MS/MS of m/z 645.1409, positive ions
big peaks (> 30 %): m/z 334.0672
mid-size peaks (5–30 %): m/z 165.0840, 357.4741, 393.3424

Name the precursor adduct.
[2M+Na]+
Neutral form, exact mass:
311.0769
Write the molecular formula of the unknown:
C15H12F3NO3
Instrument:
Bruker timsTOF Pro 2
Which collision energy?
40 eV
Collision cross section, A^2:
252.8
